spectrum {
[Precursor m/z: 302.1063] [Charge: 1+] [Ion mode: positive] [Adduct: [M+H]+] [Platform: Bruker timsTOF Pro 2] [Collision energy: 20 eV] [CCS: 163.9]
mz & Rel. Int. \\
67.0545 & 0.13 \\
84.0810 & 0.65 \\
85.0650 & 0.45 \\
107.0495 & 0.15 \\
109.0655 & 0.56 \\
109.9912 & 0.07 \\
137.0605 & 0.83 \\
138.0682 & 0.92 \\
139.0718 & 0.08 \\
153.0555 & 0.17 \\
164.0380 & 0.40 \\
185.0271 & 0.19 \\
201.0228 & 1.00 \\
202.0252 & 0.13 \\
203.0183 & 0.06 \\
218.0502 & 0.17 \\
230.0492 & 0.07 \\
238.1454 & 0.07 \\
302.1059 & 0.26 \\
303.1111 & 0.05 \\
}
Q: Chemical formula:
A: C13H19NO5S
Q: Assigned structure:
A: COc1ccc(OC)c(S(=O)(=O)NCC2CCCO2)c1
Q: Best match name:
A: 2,5-dimethoxy-N-[(oxolan-2-yl)methyl]benzene-1-sulfonamide
